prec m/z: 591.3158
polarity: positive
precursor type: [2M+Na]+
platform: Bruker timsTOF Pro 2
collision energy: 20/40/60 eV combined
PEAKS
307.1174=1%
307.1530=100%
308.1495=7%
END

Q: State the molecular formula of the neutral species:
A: C16H20N4O
